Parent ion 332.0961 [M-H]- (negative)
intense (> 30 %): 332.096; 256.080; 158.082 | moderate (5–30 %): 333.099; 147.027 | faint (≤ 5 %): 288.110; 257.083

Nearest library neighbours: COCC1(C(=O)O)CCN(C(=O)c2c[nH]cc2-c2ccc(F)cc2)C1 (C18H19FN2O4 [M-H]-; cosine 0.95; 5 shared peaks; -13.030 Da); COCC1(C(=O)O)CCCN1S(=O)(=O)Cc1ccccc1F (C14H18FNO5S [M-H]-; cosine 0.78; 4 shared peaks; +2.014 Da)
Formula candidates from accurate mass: C17H19NO4S (-0.3 ppm), C18H12FN5O (+2.4 ppm), C9H18ClF2N5O4 (+5.5 ppm), C21H11N5 (+5.8 ppm); 67 CHNOPSFCl formulas within 10 ppm
What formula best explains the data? C17H19NO4S
Annotated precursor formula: C17H18NO4S-
Which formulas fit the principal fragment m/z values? 256.080 C15H14NOS-, 158.082 C7H12NO3-, 147.027 C9H7S-
What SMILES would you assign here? C(=O)(Cc1csc2ccccc12)N1CCC(COC)(C(=O)O)C1
Instrument: Bruker timsTOF Pro 2
Collision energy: 20 eV
Collision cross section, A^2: 193.4
